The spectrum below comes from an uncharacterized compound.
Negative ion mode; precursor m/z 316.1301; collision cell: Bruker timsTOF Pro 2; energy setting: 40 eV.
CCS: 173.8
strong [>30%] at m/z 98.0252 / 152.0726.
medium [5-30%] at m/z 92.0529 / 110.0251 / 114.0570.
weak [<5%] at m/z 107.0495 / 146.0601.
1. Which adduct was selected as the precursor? [M-H]-
2. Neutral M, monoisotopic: 317.1376
3. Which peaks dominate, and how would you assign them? 152.0726 C8H10NO2-; 114.0570 C5H8NO2-; 110.0251 C5H4NO2-; 98.0252 C4H4NO2-; 92.0529 C6H6N-
4. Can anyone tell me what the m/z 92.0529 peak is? C6H6N-
5. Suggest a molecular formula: C16H19N3O4
6. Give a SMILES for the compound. O=C(O)C1CCN(C(=O)C2CC(=O)N(Cc3ccccn3)C2)C1
